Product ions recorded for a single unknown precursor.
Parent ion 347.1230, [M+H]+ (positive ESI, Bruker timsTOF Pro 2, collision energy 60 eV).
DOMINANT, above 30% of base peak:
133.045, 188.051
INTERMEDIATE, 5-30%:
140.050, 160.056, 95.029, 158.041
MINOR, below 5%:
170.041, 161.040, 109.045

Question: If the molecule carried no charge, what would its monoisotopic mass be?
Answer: 346.1151
Question: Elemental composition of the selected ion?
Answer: C18H20FN2O2S+
Question: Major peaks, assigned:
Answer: 188.051 C11H7FNO+; 170.041 C11H5FN+; 160.056 C10H7FN+; 158.041 C10H5FN+; 140.050 C10H6N+; 95.029 C6H4F+
Question: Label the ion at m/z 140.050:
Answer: C10H6N+
Question: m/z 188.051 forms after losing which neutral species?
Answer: C7H13NOS
Question: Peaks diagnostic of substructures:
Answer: 109.045 = fluorobenzyl
Question: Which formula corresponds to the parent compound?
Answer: C18H19FN2O2S
Question: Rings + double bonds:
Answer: 10
Question: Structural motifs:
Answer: amide; thioether; benzene ring; pyridine; piperidine; aryl fluoride
Question: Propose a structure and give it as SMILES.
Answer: CSC1CCN(C(=O)c2ccc(Oc3cccc(F)c3)cn2)CC1
